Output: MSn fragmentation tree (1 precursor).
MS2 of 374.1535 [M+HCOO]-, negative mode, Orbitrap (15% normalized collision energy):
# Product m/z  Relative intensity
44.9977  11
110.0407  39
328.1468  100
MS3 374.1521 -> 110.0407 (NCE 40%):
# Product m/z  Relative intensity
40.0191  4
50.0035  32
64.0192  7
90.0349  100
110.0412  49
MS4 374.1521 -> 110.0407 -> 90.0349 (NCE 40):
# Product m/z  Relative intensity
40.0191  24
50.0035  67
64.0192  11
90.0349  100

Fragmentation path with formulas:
C19H21FN3O4- -(C13H16N2O4)-> C6H5FN- -(FH)-> C6H4N-
Top-ranked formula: C18H20FN3O2
Top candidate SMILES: C1CC(NC(=O)Nc2cccc(F)c2)CN1c1ccccc1OC
